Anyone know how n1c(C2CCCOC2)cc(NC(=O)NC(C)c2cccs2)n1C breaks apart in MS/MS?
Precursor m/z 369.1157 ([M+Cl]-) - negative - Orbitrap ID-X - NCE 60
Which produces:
mz,intensity,formula
180.115,100,C9H14N3O-
178.099,10,C9H12N3O-
165.091,58,
